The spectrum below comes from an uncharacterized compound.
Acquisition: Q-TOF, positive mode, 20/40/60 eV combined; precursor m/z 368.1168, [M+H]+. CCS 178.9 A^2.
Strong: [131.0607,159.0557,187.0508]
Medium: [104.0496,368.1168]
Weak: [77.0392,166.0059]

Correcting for [M+H]+, the parent compound comes out at 368.1168 - 1.0073 = 367.1095 Da.
107 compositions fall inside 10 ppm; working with C20H18ClN3O2 (+2.1 ppm; RDBE 13).
MS2 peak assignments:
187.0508 C10H7N2O2+, loss of C10H12ClN
166.0059 C8H5ClNO+, loss of C12H14N2O
159.0557 C9H7N2O+, loss of C11H12ClNO
131.0607 C8H7N2+, loss of C12H12ClNO2
104.0496 C7H6N+, loss of C13H13ClN2O2
Substructure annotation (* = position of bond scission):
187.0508 *C(=O)Cn1c(=O)cnc2ccccc21
159.0557 *Cn1c(=O)cnc2ccccc21
Candidate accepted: O=C(Cn1c(=O)cnc2ccccc21)N1CCCCc2cc(Cl)ccc21, C20H18ClN3O2.
